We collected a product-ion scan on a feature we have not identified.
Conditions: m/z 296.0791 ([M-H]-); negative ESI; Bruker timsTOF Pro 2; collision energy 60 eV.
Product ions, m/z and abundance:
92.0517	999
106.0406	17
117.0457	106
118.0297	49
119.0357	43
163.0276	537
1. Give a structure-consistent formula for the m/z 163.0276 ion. C6H3N4O2-
2. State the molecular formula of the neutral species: C14H11N5O3
3. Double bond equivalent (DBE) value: 12
4. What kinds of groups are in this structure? amide, benzene ring
5. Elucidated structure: O=C(Cn1c(-c2cnccn2)noc1=O)Nc1ccccc1
